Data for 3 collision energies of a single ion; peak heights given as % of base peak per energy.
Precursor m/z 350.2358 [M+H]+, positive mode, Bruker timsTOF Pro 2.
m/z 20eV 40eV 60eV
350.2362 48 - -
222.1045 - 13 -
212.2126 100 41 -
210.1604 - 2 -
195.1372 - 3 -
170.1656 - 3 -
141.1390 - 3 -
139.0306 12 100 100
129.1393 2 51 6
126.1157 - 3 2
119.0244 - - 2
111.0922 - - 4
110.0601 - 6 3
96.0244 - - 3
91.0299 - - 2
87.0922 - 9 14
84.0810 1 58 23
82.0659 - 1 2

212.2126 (C12H26N3+) dominates at low energy and 139.0306 (C6H4FN2O+) at high energy.
1. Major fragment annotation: 222.1045 C11H13FN3O+, 212.2126 C12H26N3+, 139.0306 C6H4FN2O+, 129.1393 C7H17N2+, 87.0922 C4H11N2+, 84.0810 C5H10N+
2. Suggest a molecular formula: C18H28FN5O
3. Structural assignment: CC(C)N1CCN(C2CCN(C(=O)Nc3ccncc3F)CC2)CC1
